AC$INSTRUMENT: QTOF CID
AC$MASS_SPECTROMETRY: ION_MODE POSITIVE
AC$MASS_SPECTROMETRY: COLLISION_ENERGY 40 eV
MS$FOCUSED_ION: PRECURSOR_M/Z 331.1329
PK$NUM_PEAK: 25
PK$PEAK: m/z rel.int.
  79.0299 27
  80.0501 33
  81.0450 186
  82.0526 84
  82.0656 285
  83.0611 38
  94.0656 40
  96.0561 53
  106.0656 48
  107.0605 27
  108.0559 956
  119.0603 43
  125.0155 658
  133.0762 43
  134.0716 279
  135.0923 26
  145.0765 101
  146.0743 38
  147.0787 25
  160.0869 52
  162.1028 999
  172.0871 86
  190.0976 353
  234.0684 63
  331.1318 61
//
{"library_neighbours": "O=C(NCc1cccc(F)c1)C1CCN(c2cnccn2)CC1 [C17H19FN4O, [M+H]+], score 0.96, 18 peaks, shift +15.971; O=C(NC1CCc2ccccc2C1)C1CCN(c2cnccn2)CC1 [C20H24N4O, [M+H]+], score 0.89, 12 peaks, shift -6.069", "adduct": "[M+H]+", "formula": "C17H19ClN4O", "precursor_ion": "C17H20ClN4O+", "smiles": "O=C(NCc1ccccc1Cl)C1CCN(c2cnccn2)CC1"}
